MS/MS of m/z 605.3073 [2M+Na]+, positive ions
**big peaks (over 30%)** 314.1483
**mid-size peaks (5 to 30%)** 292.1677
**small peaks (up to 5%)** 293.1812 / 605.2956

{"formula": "C15H21N3O3", "fragments": "314.1483 C15H21N3NaO3+", "instrument": "Bruker timsTOF Pro 2", "collision_energy": "20 eV", "ccs": "257.3"}
